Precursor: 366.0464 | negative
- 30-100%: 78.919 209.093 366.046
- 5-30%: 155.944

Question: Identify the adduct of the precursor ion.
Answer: [M-H]-
Question: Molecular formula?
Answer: C15H18BrN3O3
Question: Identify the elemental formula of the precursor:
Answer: C15H17BrN3O3-
Question: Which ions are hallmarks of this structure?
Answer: 78.919 = bromide
Question: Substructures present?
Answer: amide, lactam, pyridine, aryl bromide
Question: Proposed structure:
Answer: O=C(NC1CCN(C2CCOCC2)C1=O)c1ccncc1Br
Question: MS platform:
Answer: Bruker timsTOF Pro 2
Question: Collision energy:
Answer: stepped 20/40/60 eV
Question: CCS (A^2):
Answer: 179.1
